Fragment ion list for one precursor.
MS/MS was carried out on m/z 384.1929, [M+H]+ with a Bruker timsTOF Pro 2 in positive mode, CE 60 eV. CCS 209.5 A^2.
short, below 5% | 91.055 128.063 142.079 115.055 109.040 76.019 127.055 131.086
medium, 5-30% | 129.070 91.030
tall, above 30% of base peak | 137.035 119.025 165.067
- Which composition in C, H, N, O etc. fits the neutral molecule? C21H25N3O4
- Top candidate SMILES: CCn1cc(NC(=O)C(=O)NC(CC2CCOC2)c2ccccc2)ccc1=O
